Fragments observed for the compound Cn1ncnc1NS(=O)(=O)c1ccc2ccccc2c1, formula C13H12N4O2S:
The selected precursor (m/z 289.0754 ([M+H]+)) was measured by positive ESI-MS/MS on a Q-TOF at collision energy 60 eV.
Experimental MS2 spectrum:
ProductMz	rel. int.
77.0391	13
97.0512	15
101.0390	5
115.0548	2
126.0469	9
127.0547	100
168.0691	2
CCS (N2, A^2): 164.3
